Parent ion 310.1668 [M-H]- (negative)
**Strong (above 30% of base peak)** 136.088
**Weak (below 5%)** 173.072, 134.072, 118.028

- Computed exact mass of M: 311.1746
- Formula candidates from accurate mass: C17H21N5O (-1.7 ppm), C12H21F4N5 (+2.5 ppm), C14H27F2NO2S (+3.3 ppm), C17H26FNOS (+7.0 ppm), C16H26ClN3O (-7.6 ppm); 18 CHNOPSFCl formulas within 10 ppm
- From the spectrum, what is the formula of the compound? C17H21N5O
- Major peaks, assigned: 136.088 C7H10N3-
- Identify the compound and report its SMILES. c1c(C)nc(CC)nc1NC1CC(=O)N(C)C1c1cccnc1
- Instrument: Bruker timsTOF Pro 2
- Energy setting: 40 eV
- Collision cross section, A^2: 178.4
